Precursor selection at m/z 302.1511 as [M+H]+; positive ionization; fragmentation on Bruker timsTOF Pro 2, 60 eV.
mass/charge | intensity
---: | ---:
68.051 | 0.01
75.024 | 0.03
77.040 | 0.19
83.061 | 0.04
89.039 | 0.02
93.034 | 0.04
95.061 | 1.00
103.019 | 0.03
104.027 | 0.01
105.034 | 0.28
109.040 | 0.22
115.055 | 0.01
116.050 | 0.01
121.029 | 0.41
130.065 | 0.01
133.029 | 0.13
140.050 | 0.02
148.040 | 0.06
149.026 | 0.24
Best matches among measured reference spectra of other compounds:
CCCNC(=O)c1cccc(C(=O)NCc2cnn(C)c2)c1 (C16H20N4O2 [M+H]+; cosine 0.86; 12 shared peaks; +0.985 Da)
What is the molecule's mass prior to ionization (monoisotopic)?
301.1426
Predicted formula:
C16H19N3O3
Determine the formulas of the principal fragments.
133.029 C8H5O2+; 121.029 C7H5O2+; 105.034 C7H5O+; 95.061 C5H7N2+; 77.040 C6H5+
Which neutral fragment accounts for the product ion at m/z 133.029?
C8H15N3O
Groups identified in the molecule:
carboxylic acid; amide; benzene ring; pyrazole
What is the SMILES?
CC(C)N(Cc1cnn(C)c1)C(=O)c1cccc(C(=O)O)c1
Name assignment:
3-{[(1-methyl-1H-pyrazol-4-yl)methyl](propan-2-yl)carbamoyl}benzoic acid
